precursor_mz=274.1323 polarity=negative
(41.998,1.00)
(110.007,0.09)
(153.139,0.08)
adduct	[M+Cl]-
neutral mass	239.1634
formula	C12H21N3O2
smiles	CCCCCCCCNc1cc(=O)[nH]c(=O)[nH]1
instrument	Orbitrap ID-X
collision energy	NCE 60
